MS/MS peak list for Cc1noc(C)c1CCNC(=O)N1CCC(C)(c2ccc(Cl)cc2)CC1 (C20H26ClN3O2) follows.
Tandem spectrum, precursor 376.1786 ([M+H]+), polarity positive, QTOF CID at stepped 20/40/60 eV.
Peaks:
**over 30%** 236.0843, 210.1050, 376.1799, 151.0313
**5 to 30%** 194.0739, 125.0157, 116.0623, 115.0547, 165.0470, 193.0775, 130.0781, 137.0158, 179.0264, 98.0972, 143.0855
**up to 5%** 129.0703
Ion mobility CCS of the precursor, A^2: 185.7
